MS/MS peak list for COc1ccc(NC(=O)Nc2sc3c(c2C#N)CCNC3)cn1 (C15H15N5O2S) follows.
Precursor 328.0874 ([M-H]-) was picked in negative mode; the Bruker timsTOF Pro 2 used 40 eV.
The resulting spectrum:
strong (>30%): 108.0323 117.0463 144.0559 149.0180 [C7H5N2S-] 161.0183 [C8H5N2S-]
medium (5-30%): 108.0353 115.0286 134.0064 [C7H4NS-] 135.0248 142.0413 151.0348 [C7H7N2S-] 269.0495 [C13H9N4OS-]
